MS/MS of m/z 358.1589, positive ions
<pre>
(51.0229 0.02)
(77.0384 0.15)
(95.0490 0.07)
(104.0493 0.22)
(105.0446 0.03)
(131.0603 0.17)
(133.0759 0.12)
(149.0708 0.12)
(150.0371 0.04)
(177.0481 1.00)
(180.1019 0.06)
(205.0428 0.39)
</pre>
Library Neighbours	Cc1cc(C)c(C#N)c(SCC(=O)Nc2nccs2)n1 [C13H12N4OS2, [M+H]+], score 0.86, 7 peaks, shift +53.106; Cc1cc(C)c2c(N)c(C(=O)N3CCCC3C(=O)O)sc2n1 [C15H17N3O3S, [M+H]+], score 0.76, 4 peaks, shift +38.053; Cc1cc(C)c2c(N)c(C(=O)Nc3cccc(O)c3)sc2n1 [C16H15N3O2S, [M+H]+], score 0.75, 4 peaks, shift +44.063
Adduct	[M+H]+
Candidate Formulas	C15H26ClF2NO4 (-0.6 ppm), C19H23N3O2S (+1.5 ppm), C11H19N9O5 (+2.0 ppm), C18H25ClFNO3 (+2.6 ppm), C18H28ClNO2S (-3.7 ppm); 31 CHNOPSFCl formulas within 5 ppm
Formula	C19H23N3O2S
Precursor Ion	C19H24N3O2S+
Groups	ketone, methoxy, nitrile, thioether, pyridine
Smiles	COCCn1c(C)cc(C(=O)CSc2nc(C)cc(C)c2C#N)c1C
Instrument	Orbitrap ID-X, MSn scans merged into one pseudo-MS2
Collision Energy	NCE 20/30/40/60 merged
